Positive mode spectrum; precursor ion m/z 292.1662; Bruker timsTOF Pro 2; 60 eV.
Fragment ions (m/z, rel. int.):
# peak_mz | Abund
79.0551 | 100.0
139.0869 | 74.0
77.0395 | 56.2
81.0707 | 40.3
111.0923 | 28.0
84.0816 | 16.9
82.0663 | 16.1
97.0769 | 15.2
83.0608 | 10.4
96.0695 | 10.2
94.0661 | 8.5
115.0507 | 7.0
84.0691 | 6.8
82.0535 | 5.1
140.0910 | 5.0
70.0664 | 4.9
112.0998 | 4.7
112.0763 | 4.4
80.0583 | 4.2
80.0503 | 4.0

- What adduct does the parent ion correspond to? [M+H]+
- Which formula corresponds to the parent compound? C15H21N3O3
- Annotated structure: C1CN(C(=O)C(=O)N2CCN(C3CC3)C(=O)C2)C12CCC2
